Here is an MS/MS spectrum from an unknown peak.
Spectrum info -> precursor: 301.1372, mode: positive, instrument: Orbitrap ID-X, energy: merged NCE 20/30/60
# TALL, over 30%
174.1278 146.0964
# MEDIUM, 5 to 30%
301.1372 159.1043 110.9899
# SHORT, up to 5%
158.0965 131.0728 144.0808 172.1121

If [M+H]+ is correct, the neutral compound is 301.1372 - 1.0073 = 300.1299 Da.
16 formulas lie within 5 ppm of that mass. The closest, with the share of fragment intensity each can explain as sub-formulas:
C17H20N2OS +1.0 ppm, 100%
C14H21FN2O2S -2.8 ppm, 100%
C12H15F3N6 -3.7 ppm, 94%
C14H18F2N2O3 +4.6 ppm, 94%
Fragment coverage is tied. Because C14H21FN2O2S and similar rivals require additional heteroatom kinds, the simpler C17H20N2OS is chosen (+1.0 ppm; RDBE 9).
Explaining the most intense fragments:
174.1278 C12H16N+, loss of C5H5NOS
159.1043 C11H13N+, loss of C6H8NOS
158.0965 C11H12N+, loss of C6H9NOS
146.0964 C10H12N+, loss of C7H9NOS
110.9899 C5H3OS+, loss of C12H18N2
Candidate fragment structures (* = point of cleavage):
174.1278 *CCc1ccc2c(c1)CCCN2C
159.1043 *Cc1ccc2c(c1)CCCN2C
158.0965 *Cc1ccc2c(c1)CCCN2C
146.0964 *c1ccc2c(c1)CCCN2C
The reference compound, CN1CCCc2cc(CCNC(=O)c3cccs3)ccc21, has the formula C17H20N2OS.
